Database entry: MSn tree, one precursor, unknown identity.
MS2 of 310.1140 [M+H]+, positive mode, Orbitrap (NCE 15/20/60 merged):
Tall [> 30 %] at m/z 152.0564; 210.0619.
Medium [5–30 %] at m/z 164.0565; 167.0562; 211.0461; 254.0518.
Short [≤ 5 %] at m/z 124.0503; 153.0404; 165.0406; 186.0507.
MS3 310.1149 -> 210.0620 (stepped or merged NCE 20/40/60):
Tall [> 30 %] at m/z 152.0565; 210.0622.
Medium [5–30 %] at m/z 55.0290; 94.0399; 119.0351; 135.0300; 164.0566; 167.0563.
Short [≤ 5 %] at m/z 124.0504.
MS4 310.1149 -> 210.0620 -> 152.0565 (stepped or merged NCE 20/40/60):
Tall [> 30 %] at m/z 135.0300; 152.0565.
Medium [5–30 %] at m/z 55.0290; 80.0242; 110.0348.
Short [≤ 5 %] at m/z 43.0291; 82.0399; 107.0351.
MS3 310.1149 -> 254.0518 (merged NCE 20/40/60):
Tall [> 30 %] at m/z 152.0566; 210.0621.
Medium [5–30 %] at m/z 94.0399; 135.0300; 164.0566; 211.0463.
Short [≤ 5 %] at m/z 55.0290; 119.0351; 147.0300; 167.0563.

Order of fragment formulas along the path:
C12H16N5O5+ -(C5H8O2)-> C7H8N5O3+ -(C2H2O2)-> C5H6N5O+
C12H16N5O5+ -(C4H8)-> C8H8N5O5+
Formula	C12H15N5O5
Smiles	CC(C)(C)OC(=O)Nc1nc(=O)c2ncn(CC(=O)O)c2[nH]1
